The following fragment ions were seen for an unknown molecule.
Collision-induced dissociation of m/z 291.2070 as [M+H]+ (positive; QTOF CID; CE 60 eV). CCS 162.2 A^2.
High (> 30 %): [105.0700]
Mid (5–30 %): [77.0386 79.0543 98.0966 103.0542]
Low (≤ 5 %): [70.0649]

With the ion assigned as [M+H]+, the free molecule has mass 291.2070 - 1.0073 = 290.1997.
Q: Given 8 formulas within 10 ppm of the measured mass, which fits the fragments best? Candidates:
C17H26N2O2 +1.0 ppm, 100%
C10H26N8S -1.3 ppm, 24%
C15H25F3N2 +9.4 ppm, 24%
The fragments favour C17H26N2O2 (+1.0 ppm; RDBE 6).
Formulas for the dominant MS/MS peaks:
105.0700 C8H9+, loss of C9H18N2O2
103.0542 C8H7+, loss of C9H20N2O2
98.0966 C6H12N+, loss of C11H15NO2
79.0543 C6H7+, loss of C11H20N2O2
77.0386 C6H5+, loss of C11H22N2O2; phenyl
On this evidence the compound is N-(2-hydroxyethyl)-3-methyl-N-(2-phenylethyl)piperidine-3-carboxamide (C17H26N2O2), SMILES c1ccccc1CCN(CCO)C(=O)C1(C)CCCNC1.
